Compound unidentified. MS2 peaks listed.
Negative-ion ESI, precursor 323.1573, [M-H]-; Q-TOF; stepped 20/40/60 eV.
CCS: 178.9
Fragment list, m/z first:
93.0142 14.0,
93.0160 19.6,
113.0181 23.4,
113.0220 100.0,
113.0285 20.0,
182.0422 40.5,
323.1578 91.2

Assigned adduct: [M-H]-. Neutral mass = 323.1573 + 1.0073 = 324.1646 Da.
Filtering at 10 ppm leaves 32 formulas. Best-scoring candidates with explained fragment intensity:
C17H22F2N2O2 -1.1 ppm, 100%
C12H20N8O3 -3.9 ppm, 83%
C15H24N4O2S +8.0 ppm, 91%
The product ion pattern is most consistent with C17H22F2N2O2 (mass error -1.1 ppm, RDBE 7).
Diagnostic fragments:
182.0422 C9H6F2NO-, loss of C8H15NO
113.0220 C6H3F2-, loss of C11H18N2O2
93.0142 C6H2F-, loss of C11H19FN2O2
Which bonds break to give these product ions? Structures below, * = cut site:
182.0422 *C(=O)NC(C)c1ccc(F)c(F)c1
113.0220 *c1ccc(F)c(F)c1
Compound: 1-[1-(3,4-difluorophenyl)ethyl]-3-{7,7-dimethyl-2-oxabicyclo[3.2.0]heptan-6-yl}urea. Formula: C17H22F2N2O2. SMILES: CC(NC(=O)NC1C2CCOC2C1(C)C)c1ccc(F)c(F)c1.
